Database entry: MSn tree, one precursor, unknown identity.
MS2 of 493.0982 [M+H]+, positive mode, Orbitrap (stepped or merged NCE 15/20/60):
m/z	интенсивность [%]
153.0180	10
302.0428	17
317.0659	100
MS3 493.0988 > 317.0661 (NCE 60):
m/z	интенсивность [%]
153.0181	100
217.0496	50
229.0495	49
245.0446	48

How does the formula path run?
C22H21O13+ -(C6H8O6)-> C16H13O7+
{"formula": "C22H20O13", "class": "Phenylpropanoids and polyketides > Flavonoids > Flavonoid glycosides", "smiles": "COc1cc(-c2oc3cc(O)cc(O)c3c(=O)c2OC2OC(C(=O)O)C(O)C(O)C2O)ccc1O", "name": "Isorhamnetin 3-glucuronide"}
